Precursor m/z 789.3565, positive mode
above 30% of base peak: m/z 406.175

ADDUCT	[2M+Na]+
FORMULA	C21H25N3O4
PRECURSOR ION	C42H50N6NaO8+
INSTRUMENT	Bruker timsTOF Pro 2
COLLISION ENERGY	40 eV
CCS	271.2
